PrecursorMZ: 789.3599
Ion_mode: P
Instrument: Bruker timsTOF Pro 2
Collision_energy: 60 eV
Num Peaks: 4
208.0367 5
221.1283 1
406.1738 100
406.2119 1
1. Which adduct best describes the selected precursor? [2M+Na]+
2. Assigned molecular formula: C21H25N3O4
3. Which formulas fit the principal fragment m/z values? 406.1738 C21H25N3NaO4+; 208.0367 C11H7NNaO2+
4. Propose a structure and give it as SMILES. Cc1c(C(=O)N2CCCC(C(=O)N3CCOCC3)C2)c(O)nc2ccccc12
